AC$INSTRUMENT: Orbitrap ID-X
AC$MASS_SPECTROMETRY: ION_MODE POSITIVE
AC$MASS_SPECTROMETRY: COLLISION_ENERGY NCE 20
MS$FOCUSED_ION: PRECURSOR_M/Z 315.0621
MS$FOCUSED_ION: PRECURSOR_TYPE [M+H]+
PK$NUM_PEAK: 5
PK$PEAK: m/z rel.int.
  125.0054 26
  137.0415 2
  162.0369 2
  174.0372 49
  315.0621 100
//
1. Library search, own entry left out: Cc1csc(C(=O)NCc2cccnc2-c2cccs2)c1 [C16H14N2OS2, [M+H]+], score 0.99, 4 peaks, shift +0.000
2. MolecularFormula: C16H14N2OS2
3. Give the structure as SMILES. Cc1ccc(C(=O)NCc2cccnc2-c2ccsc2)s1
